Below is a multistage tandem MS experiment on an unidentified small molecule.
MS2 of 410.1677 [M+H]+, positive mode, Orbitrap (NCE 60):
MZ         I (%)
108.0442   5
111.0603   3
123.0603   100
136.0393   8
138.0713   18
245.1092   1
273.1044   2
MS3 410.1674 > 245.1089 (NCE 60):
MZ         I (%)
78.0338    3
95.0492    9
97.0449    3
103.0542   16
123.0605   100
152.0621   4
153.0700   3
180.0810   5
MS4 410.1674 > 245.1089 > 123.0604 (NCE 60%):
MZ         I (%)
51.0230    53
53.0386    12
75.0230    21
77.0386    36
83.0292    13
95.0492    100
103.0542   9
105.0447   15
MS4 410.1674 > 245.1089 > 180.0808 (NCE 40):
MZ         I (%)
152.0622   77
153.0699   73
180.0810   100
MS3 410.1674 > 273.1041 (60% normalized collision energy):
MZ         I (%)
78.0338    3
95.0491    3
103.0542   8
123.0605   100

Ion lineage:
C23H22F2N3O2+ -(C9H8FNO)-> C14H14FN2O+ -(C6H6N2O)-> C8H8F+
C23H22F2N3O2+ -(C8H8FN)-> C15H14FN2O2+
From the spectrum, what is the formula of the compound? C23H21F2N3O2. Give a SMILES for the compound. Cc1cc(CNC(=O)c2cncc(C(=O)NCc3ccc(F)c(C)c3)c2)ccc1F.
